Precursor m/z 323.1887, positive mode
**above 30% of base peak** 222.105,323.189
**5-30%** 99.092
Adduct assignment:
[M+H]+
Neutral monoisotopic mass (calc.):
322.1805
Formulas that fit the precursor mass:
C16H23FN4O2 (+2.9 ppm), C11H24ClFN8 (+5.5 ppm), C19H22N4O (+6.4 ppm); 25 CHNOPSFCl formulas within 10 ppm
What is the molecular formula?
C16H23FN4O2
Product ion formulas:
222.105 C11H13FN3O+; 99.092 C5H11N2+
Seeing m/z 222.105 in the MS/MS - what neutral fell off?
C5H11NO
Which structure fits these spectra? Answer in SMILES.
CCC(C)NC(=O)CN1CCN(C(=O)c2ccncc2F)CC1
Which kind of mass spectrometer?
Bruker timsTOF Pro 2
Collision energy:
20 eV
Collision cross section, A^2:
184.9
